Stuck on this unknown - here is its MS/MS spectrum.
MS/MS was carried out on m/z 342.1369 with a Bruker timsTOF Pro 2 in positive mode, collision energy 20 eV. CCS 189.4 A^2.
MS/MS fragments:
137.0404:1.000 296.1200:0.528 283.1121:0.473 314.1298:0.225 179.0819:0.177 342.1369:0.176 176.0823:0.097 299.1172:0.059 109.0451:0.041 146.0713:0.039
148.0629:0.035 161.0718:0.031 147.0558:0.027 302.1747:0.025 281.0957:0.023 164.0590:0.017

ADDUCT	[M+H]+
NEUTRAL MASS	341.1288
DIAGNOSTIC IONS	109.0451 = fluorobenzyl
FORMULA	C17H16FN5O2
RDBE	12
SMILES	COc1ccc(NC(=O)c2ccc(C)c(F)c2)cc1-n1nnnc1C
